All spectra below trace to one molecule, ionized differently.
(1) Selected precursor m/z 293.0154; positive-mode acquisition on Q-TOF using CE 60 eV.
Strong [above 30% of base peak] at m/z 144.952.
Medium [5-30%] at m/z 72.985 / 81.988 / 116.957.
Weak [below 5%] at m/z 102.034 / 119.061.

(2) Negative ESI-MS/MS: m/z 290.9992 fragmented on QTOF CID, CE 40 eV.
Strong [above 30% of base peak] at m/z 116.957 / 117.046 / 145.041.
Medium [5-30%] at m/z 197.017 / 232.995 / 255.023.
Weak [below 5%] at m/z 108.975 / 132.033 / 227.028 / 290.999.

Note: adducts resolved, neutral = 292.0081 from 293.0154 as [M+H]+; 292.0065 from 290.9992 as [M-H]-.
1. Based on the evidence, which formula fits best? C13H9ClN2O2S
2. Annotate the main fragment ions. from the [M+H]+ precursor, 144.952 C5H2ClOS+, 116.957 C4H2ClS+, 81.988 C4H2S+
3. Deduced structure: O=C1CN(C(=O)c2sccc2Cl)c2ccccc2N1
